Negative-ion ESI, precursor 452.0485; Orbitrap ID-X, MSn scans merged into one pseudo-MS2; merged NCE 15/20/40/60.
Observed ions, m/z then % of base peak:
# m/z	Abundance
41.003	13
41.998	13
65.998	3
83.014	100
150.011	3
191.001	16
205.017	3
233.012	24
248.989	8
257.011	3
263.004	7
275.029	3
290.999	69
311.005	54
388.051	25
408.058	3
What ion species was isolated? [M-H]-. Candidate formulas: C19H17ClFN3O5S (-0.8 ppm), C13H22Cl2FN3O7S (+4.0 ppm), C13H12F5N9S2 (-4.3 ppm); 184 CHNOPSFCl formulas within 5 ppm. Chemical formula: C19H17ClFN3O5S. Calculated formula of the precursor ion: C19H16ClFN3O5S-. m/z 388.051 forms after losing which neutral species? CH4OS. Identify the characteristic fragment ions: 41.998 = cyanate. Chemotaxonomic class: Amino acids, peptides, and analogues. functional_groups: carboxylic acid, amide, lactam, thioether, benzene ring, aryl fluoride, aryl chloride. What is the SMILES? Cc1onc(-c2c(F)cccc2Cl)c1C(=O)NC1C(=O)N2C1SC(C)(C)C2C(=O)O. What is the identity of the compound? Flucloxacillin.
